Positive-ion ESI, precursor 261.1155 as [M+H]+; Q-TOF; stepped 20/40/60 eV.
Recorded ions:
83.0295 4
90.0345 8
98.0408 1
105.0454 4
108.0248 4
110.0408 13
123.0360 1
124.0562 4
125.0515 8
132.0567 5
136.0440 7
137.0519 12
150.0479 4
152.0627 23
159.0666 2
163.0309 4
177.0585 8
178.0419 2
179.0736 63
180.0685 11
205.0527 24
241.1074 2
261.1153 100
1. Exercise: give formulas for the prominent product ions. 205.0527 C9H6FN4O+; 179.0736 C8H8FN4+; 177.0585 C8H6FN4+; 124.0562 C7H7FN+; 110.0408 C6H5FN+
2. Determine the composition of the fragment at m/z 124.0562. C7H7FN+
3. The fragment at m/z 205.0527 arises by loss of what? C4H8
4. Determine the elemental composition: C13H13FN4O
5. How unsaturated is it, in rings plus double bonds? 9
6. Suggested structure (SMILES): O=C(CC1CC1)Nc1ccc(-c2nc[nH]n2)cc1F
7. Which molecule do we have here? 2-cyclopropyl-N-[2-fluoro-4-(1H-1,2,4-triazol-3-yl)phenyl]acetamide
